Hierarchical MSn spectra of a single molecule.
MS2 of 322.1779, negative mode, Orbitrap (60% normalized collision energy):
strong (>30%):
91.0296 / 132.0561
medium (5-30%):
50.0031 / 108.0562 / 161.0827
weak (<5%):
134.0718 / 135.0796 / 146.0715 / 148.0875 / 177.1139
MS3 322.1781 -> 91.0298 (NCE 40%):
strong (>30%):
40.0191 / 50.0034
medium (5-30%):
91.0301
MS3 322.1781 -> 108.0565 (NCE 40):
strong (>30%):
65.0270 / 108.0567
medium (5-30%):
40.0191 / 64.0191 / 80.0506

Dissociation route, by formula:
C17H20N7- -(C12H17N5)-> C5H3N2-
C17H20N7- -(C12H14N4)-> C5H6N3-
Q: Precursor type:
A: [M-H]-
Q: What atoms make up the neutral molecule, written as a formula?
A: C17H21N7
Q: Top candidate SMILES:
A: Cc1nc(C2CN(C)CC23CN(c2ccc(C#N)c(C)n2)C3)n[nH]1
